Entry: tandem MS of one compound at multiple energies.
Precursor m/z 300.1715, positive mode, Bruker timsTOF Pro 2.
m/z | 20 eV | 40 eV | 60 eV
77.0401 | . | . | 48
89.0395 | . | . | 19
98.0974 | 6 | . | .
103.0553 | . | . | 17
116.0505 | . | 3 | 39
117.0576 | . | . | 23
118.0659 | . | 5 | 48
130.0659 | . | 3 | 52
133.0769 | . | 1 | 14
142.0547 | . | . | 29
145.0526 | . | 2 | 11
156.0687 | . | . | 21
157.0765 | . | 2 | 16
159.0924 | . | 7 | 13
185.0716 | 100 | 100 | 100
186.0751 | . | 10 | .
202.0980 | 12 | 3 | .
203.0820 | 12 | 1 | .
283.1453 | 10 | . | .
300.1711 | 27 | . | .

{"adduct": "[M+H]+", "formula": "C17H21N3O2", "smiles": "Cc1c(C(=O)NC2(CO)CCCC2)cnn1-c1ccccc1", "name": "N-[1-(hydroxymethyl)cyclopentyl]-5-methyl-1-phenyl-1H-pyrazole-4-carboxamide"}
